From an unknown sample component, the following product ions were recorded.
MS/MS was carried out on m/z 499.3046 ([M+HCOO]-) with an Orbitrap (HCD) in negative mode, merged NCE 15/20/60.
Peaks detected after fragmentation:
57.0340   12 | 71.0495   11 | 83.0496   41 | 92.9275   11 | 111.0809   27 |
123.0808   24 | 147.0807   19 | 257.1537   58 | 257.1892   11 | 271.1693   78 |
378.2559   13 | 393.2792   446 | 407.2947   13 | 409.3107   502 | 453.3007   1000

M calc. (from [M+HCOO]-): 499.3046 - 44.9982 = 454.3064 Da
5 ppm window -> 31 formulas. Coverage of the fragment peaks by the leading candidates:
C24H43ClN4O2 -2.3 ppm, 93%
C19H40F2N6O4 -3.3 ppm, 93%
C27H44F2OS -3.7 ppm, 99%
C29H42O4 -4.2 ppm, 99%
Equal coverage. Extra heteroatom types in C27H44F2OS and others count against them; C29H42O4 stands (-4.2 ppm, RDBE 9).
Fragment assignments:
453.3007 C29H41O4-, loss of formic acid from the adduct (CH2O2)
409.3107 C28H41O2-, loss of C2H2O4
393.2792 C27H37O2-, loss of C3H6O4
271.1693 C18H23O2-, loss of C12H20O4
257.1537 C17H21O2-, loss of C13H22O4
Compound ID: Antcin A; molecular formula C29H42O4; SMILES C=C(CCC(C)C1CCC2C3=C(C(=O)CC21C)C1(C)CCC(=O)C(C)C1CC3)C(C)C(=O)O
The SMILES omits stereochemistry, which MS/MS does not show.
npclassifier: Terpenoids / Steroids
